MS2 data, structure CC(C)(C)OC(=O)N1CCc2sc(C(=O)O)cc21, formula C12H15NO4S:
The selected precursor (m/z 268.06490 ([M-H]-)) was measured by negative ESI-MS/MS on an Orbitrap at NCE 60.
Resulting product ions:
123.01444 [100] | 122.00665 [19] | 83.99093 [14] | 124.02222 [12] | 97.01132 [7]
